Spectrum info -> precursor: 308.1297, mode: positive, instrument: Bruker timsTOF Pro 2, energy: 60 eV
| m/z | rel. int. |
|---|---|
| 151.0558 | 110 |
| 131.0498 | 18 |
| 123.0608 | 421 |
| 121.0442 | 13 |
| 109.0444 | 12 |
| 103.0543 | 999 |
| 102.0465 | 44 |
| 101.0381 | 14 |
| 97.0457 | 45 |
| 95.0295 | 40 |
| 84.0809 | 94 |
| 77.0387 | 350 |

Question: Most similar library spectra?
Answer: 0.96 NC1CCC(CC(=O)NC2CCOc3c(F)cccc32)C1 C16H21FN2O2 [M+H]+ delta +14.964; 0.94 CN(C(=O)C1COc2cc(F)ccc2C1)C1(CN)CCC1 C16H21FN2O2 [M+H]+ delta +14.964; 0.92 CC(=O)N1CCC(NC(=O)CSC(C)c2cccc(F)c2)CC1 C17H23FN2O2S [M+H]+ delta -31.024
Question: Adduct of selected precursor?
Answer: [M+H]+
Question: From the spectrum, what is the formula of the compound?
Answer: C16H18FNO4
Question: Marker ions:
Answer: 77.0387 = phenyl
Question: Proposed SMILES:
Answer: O=C(NC(CC1CC1)C(=O)O)C1COc2cc(F)ccc2C1
